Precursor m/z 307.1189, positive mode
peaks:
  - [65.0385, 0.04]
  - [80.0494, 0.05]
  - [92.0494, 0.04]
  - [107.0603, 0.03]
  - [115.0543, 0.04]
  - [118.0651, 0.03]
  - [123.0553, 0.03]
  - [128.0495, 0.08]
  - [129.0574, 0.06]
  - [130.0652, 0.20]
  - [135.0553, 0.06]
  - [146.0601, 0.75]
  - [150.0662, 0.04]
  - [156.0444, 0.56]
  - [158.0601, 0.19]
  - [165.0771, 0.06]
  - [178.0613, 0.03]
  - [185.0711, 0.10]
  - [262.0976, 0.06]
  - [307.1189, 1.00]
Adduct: [M+H]+
Formula: C17H14N4O2
Precursor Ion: C17H15N4O2+
Smiles: O=C(c1cncc2ccccc12)N1CCc2c(nc[nH]c2=O)C1
Name: 7-(isoquinoline-4-carbonyl)-3H,4H,5H,6H,7H,8H-pyrido[3,4-d]pyrimidin-4-one
Instrument: Orbitrap ID-X
Collision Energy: merged NCE 20/45/60
